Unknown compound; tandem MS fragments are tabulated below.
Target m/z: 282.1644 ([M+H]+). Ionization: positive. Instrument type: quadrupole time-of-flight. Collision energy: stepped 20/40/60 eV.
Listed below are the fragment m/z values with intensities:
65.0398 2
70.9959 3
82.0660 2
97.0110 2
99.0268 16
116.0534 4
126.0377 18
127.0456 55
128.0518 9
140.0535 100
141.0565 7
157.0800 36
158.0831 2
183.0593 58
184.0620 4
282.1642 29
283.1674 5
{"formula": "C14H23N3OS", "groups": "urea; thiazole", "smiles": "C=CCC(CC)NC(=O)NCCc1sc(C)nc1C", "name": "1-[2-(2,4-dimethyl-1,3-thiazol-5-yl)ethyl]-3-(hex-5-en-3-yl)urea"}
